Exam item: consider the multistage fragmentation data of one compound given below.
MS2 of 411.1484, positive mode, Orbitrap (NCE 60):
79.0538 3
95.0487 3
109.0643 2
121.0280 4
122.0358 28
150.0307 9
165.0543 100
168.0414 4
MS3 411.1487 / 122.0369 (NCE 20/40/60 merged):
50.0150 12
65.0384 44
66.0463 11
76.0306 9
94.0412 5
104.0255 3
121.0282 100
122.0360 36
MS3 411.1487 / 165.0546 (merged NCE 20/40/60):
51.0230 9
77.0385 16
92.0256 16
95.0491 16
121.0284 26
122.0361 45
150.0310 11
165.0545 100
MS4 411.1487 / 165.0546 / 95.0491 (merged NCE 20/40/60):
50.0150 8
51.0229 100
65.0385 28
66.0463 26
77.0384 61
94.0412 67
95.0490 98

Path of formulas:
C21H23N4O3S+, minus C14H17N4OS gives C7H6O2+
C21H23N4O3S+, minus C12H14N4S gives C9H9O3+, minus C3H2O2 gives C6H7O+
{"adduct": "[M+H]+", "formula": "C21H22N4O3S", "smiles": "COc1cccc(C(=O)N2CCN(c3ccc(-c4cccs4)nn3)CC2)c1OC"}
